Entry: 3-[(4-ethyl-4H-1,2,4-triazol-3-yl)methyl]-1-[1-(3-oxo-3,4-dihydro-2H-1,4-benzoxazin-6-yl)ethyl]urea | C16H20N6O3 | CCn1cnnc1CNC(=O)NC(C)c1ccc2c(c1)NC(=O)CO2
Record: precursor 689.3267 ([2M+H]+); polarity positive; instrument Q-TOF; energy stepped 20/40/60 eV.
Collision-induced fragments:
+++ (>30%)	345.167 [C16H21N6O3+] 127.098 [C5H11N4+] 170.105 [C6H12N5O+] 176.071 [C10H10NO2+]
++ (5-30%)	153.078 [C6H9N4O+]
+ (<5%)	98.071 [C4H8N3+] 110.071 [C5H8N3+]
CCS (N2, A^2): 237.2
